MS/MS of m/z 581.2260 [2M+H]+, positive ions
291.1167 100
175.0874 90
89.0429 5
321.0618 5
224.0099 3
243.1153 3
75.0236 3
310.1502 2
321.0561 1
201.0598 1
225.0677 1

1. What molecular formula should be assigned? C15H18N2O2S
2. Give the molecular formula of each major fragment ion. 175.0874 C10H11N2O+, 89.0429 C4H9S+
3. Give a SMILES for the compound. c1ccc2c(CNC(=O)CC(C)SC)cc(=O)[nH]c2c1
4. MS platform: Bruker timsTOF Pro 2
5. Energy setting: 40 eV
6. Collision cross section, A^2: 226.8
